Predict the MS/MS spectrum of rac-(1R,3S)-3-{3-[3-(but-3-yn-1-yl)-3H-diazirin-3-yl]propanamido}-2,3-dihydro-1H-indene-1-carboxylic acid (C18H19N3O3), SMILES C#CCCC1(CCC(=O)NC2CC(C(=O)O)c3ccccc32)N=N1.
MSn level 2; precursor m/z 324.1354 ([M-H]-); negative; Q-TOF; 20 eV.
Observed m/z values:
intense, >30%: m/z 115.056 [C9H7-] 93.071 [C7H9-] 324.136 [C18H18N3O3-] 136.077 [C8H10NO-]
moderate, 5-30%: m/z 130.066 [C9H8N-] 147.057 [C8H7N2O-] 252.138 [C17H18NO-]
faint, <5%: m/z 135.070 [C8H9NO-] 121.076 [C7H9N2-] 95.049 164.082 [C8H10N3O-] 121.063 106.040 [C5H4N3-] 122.069
